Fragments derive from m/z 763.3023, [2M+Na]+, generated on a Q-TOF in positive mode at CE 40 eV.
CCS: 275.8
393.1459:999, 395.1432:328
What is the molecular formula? C20H23ClN4O
